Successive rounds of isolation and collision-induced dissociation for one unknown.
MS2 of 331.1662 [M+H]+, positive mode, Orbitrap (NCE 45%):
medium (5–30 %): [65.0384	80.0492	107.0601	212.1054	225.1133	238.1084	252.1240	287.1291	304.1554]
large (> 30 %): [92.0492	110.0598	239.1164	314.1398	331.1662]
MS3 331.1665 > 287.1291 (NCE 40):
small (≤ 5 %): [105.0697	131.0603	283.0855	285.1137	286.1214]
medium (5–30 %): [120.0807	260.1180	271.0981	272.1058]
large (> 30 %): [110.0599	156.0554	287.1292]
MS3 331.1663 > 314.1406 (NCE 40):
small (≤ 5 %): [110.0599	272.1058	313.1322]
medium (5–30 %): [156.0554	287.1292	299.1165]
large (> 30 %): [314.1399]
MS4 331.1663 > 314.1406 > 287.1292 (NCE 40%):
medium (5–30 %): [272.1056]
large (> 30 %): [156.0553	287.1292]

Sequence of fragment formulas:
C19H19N6+ -(CH4N2)-> C18H15N4+
C19H19N6+ -(H3N)-> C19H16N5+ -(CHN)-> C18H15N4+
formula: C19H18N6
smiles: Cc1ccc(-n2ncc3c(NCc4ccccn4)ncnc32)cc1C
